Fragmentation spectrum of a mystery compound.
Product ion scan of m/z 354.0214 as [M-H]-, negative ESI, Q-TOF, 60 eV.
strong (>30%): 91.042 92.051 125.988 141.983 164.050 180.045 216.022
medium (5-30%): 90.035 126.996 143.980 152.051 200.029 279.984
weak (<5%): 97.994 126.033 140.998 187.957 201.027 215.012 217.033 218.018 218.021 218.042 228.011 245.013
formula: C15H14ClNO5S
smiles: CCOc1ccc(Cl)cc1S(=O)(=O)Nc1ccccc1C(=O)O
name: 2-(5-chloro-2-ethoxybenzenesulfonamido)benzoic acid
